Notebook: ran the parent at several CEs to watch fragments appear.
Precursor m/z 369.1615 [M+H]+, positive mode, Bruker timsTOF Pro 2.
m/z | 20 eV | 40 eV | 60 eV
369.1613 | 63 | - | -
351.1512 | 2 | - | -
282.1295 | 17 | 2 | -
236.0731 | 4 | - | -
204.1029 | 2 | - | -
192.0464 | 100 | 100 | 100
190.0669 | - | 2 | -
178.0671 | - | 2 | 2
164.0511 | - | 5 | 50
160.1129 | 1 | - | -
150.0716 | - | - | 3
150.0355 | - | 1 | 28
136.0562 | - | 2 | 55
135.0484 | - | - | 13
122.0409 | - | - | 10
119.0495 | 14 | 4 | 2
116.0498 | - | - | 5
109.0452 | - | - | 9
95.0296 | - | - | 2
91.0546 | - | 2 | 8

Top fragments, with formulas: 282.1295 C18H17FNO+, 192.0464 C10H7FNO2+, 164.0511 C9H7FNO+, 150.0355 C8H5FNO+, 136.0562 C8H7FN+, 135.0484 C8H6FN+, 122.0409 C7H5FN+, 119.0495 C8H7O+. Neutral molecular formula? C21H21FN2O3. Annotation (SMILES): Cc1ccccc1C1CN(C(=O)c2cc3c(cc2F)NC(=O)CC3)CCO1.
